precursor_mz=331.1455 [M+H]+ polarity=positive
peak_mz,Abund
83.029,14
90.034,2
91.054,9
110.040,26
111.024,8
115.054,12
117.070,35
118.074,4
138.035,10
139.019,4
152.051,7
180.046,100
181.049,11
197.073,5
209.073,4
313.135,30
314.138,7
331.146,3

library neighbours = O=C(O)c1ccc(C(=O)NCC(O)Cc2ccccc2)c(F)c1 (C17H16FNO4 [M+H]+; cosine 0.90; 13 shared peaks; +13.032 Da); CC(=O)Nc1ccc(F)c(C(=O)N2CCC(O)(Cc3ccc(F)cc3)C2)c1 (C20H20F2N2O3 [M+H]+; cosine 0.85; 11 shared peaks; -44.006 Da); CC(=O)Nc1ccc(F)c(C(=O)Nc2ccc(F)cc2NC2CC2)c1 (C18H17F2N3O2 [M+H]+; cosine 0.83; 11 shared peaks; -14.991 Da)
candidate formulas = C10H21ClF2N6O2 (-0.1 ppm), C18H19FN2O3 (+0.8 ppm), C26H18 (-8.0 ppm); 58 CHNOPSFCl formulas within 10 ppm
formula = C18H19FN2O3
fragments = 313.135 C18H18FN2O2+; 180.046 C9H7FNO2+; 117.070 C9H9+
diagnostic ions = 91.054 = benzyl/tropylium
smiles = CC(=O)Nc1ccc(F)c(C(=O)NCC(O)Cc2ccccc2)c1
instrument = Bruker timsTOF Pro 2
collision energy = stepped 20/40/60 eV
ccs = 180.7
